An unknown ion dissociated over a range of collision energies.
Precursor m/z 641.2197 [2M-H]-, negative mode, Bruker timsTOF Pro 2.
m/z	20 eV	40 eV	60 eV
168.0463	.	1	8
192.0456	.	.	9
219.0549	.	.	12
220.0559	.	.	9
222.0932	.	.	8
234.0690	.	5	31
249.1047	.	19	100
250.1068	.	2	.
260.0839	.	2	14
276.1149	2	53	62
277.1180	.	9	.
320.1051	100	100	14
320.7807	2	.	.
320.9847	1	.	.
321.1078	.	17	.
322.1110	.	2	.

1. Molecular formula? C15H16FN3O4
2. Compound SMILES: COc1cc(C(=O)Nc2cnn(C(C)(C)C(=O)O)c2)ccc1F
